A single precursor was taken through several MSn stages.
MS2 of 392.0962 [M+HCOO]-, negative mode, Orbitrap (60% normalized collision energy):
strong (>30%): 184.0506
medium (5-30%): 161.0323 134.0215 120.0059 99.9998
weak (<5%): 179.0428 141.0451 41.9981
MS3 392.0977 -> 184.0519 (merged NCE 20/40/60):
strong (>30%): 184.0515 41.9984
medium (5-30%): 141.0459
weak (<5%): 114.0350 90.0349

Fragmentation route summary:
C17H13F3N5O3- -(C7H7F3N2O2)-> C10H6N3O-
FORMULA: C16H12F3N5O
SMILES: Cc1nc(C(=O)Nc2cccc(-c3ccn[nH]3)c2)cc(C(F)(F)F)n1
